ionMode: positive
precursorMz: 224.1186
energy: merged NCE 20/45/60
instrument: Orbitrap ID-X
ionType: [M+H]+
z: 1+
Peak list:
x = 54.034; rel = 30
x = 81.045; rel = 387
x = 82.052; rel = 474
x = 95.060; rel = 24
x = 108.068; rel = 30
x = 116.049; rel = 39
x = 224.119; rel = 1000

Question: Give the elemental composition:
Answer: C14H13N3
Question: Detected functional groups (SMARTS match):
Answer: nitrile; benzene ring; imidazole
Question: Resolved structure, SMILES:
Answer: N#Cc1ccc(C2CCCc3cncn32)cc1
Question: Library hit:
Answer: Fadrozole
